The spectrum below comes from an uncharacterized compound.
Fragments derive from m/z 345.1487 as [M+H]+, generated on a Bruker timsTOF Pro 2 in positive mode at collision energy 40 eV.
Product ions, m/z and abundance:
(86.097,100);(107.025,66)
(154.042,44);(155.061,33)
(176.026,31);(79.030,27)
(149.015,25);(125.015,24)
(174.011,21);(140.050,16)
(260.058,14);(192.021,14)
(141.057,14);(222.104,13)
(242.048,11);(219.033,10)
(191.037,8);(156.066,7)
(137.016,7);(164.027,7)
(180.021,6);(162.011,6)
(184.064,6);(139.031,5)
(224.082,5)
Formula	C18H21ClN4O
Name	5-{[2-(2-chlorophenyl)-2-(piperidin-1-yl)ethyl]amino}-2-methyl-1,3-oxazole-4-carbonitrile
Smiles	Cc1nc(C#N)c(NCC(c2ccccc2Cl)N2CCCCC2)o1
